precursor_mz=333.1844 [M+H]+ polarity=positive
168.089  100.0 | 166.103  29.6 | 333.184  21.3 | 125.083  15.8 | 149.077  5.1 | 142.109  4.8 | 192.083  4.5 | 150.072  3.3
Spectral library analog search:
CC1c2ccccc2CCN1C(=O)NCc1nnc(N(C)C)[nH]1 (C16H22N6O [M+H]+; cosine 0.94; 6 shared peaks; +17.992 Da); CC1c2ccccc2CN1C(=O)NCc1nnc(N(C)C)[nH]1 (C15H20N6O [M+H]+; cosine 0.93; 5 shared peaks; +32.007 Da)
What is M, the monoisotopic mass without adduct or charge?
332.1761
Formula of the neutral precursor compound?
C16H21FN6O
SMILES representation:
CC1c2ccc(F)cc2CCN1C(=O)NCc1nnc(N(C)C)[nH]1
Instrument:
Bruker timsTOF Pro 2
CE:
20 eV
CCS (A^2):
183.3
